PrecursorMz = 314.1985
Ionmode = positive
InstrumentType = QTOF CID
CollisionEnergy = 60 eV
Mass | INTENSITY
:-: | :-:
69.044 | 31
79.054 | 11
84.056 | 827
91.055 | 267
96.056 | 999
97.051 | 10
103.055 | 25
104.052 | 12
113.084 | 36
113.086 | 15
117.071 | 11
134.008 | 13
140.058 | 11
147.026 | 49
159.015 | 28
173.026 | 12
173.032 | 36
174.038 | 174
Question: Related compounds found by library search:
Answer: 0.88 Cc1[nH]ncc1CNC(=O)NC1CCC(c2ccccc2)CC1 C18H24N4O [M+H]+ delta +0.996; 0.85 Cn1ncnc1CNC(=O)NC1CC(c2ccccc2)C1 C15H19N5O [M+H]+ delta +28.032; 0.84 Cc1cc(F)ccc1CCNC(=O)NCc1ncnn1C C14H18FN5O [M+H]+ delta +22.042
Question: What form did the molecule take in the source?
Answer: [M+H]+
Question: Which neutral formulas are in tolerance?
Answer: C9H25ClFN9 (+2.2 ppm), C15H28N3O2P (-2.2 ppm), C17H23N5O (+3.1 ppm); 15 CHNOPSFCl formulas within 10 ppm
Question: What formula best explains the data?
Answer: C17H23N5O
Question: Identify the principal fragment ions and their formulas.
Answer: 96.056 C4H6N3+, 91.055 C7H7+, 84.056 C3H6N3+
Question: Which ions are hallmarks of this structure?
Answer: 91.055 = benzyl/tropylium
Question: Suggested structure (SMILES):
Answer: Cn1ncnc1CNC(=O)NCC1(Cc2ccccc2)CCC1
